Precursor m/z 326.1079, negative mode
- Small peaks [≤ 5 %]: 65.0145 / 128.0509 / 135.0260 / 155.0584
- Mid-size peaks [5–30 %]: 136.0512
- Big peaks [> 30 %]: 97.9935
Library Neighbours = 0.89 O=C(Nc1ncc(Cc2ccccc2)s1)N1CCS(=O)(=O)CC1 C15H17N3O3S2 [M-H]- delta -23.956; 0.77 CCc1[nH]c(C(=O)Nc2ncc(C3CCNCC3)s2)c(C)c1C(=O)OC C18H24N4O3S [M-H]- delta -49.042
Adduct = [M-H]-
Neutral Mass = 327.1154
Formula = C16H17N5OS
Fragments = 136.0512 C6H6N3O-; 97.9935 C3H2N2S-
Smiles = Cc1n[nH]c(C)c1NC(=O)Nc1ncc(Cc2ccccc2)s1
Instrument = Bruker timsTOF Pro 2
Collision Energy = 60 eV
Ccs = 212.1
